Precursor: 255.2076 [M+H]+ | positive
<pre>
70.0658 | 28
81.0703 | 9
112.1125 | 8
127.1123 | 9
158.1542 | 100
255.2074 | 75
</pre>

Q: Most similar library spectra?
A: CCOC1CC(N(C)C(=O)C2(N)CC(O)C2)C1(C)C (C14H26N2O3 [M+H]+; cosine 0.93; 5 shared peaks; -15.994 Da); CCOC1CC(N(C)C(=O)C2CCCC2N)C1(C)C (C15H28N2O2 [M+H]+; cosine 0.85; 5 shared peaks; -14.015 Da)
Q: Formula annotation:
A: C14H26N2O2
Q: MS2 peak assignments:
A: 158.1542 C9H20NO+, 127.1123 C8H15O+, 112.1125 C7H14N+, 81.0703 C6H9+, 70.0658 C4H8N+
Q: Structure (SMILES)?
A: O=C(C1CCCN1)N(C)C1CC(OCC)C1(C)C
Q: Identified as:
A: (2S)-N-(3-ethoxy-2,2-dimethylcyclobutyl)-N-methylpyrrolidine-2-carboxamide
Q: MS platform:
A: Bruker timsTOF Pro 2
Q: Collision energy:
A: 20 eV
Q: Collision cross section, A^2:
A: 164.7
